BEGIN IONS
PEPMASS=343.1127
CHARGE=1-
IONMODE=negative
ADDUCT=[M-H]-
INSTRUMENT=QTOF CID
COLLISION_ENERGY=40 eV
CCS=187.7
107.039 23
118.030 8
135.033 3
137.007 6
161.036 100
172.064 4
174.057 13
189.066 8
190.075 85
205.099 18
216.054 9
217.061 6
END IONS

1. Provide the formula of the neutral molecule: C18H20N2O3S
2. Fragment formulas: 216.054 C11H8N2O3-; 205.099 C11H13N2O2-; 190.075 C10H10N2O2-; 174.057 C10H8NO2-; 161.036 C8H5N2O2-
3. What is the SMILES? C(=O)(NC1CC1)c1cc(OC)ccc1NC(=O)Cc1ccc(C)s1
